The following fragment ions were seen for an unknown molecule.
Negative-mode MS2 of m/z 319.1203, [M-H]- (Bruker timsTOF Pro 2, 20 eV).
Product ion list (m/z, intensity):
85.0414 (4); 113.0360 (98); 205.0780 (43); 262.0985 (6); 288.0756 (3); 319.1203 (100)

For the [M-H]- case the neutral comes to 319.1203 + 1.0073 = 320.1276 Da.
Candidates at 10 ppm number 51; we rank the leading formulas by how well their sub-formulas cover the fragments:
C18H16N4O2 +0.8 ppm, 100%
C10H17F5N4O2 +1.3 ppm, 100%
C10H20N6O4S +2.8 ppm, 100%
Coverage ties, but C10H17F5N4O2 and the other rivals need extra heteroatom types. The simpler C18H16N4O2 is right (+0.8 ppm; RDBE 13).
Fragment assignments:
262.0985 C16H12N3O-, loss of C2H3NO
205.0780 C14H9N2-, loss of C4H6N2O2
113.0360 C4H5N2O2-, loss of C14H10N2
85.0414 C3H5N2O-, loss of C15H10N2O
Candidate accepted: O=C(NCC(=O)NC)c1cc(-c2cccnc2)nc2ccccc12, C18H16N4O2.
